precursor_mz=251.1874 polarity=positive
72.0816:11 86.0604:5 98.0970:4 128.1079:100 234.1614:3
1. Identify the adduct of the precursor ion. [M+H]+
2. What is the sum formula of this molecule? C13H22N4O
3. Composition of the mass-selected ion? C13H23N4O+
4. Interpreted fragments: 128.1079 C7H14NO+; 98.0970 C6H12N+; 86.0604 C4H8NO+; 72.0816 C4H10N+
5. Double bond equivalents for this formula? 5
6. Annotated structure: C1(c2nnc(CN3CCOCC(C)C3)n2C)CC1
7. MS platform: Bruker timsTOF Pro 2
8. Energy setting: 40 eV
9. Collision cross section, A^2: 159.2
